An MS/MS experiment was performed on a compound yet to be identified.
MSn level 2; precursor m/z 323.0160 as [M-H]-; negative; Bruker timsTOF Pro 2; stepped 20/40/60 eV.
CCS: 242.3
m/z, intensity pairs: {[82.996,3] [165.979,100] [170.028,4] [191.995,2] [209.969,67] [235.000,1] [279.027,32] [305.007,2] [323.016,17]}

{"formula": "C13H12N2O4S2", "smiles": "O=C(O)C1COCCN1C(=O)c1csc(-c2cccs2)n1"}
